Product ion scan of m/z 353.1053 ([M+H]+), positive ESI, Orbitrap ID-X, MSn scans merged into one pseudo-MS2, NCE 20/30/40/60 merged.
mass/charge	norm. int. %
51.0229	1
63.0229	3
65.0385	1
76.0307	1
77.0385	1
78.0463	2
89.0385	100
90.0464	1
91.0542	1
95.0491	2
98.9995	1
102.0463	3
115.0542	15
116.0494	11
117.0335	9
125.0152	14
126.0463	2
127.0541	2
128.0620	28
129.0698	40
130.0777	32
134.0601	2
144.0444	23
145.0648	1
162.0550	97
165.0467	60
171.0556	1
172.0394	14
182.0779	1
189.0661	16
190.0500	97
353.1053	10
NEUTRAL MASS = 352.0979
DIAGNOSTIC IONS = 125.0152 = chlorobenzyl
FORMULA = C20H17ClN2O2
GROUPS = amide, benzene ring, pyridine, aryl chloride
SMILES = O=C(NC1CC(c2cccc(Cl)c2)C1)c1cc2ccccc2c(=O)[nH]1
